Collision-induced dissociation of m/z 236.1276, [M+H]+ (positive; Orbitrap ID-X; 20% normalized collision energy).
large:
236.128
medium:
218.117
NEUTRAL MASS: 235.1208
FORMULA: C13H17NO3
PRECURSOR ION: C13H18NO3+
FRAGMENTS: 218.117 C13H16NO2+
SMILES: CC(C)C1CCc2[nH]c(=O)c(C(=O)O)cc2C1
